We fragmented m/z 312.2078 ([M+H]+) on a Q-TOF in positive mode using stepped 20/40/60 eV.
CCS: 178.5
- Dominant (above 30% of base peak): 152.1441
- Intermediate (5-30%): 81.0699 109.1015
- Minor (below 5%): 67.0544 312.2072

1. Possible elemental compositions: C19H25N3O (+2.4 ppm), C15H31ClFNO2 (-7.1 ppm), C13H30ClN3O3 (+9.5 ppm); 15 CHNOPSFCl formulas within 10 ppm
2. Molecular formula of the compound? C19H25N3O
3. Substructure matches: tertiary amine, benzene ring, pyrrolidine
4. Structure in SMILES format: CC1CC2CCCCC2N1Cc1nnc(Cc2ccccc2)o1
